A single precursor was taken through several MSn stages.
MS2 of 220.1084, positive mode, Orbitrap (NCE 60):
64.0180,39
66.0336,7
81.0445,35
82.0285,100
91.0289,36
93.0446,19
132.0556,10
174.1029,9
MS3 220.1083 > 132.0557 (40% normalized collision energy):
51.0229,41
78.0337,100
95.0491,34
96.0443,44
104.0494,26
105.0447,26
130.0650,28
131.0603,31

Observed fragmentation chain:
C11H14N3O2+ -(C4H8O2)-> C7H6N3+
- Adduct: [M+H]+
- Give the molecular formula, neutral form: C11H13N3O2
- Elucidated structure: CC(C)Cc1nnc2c(C(=O)O)cccn12
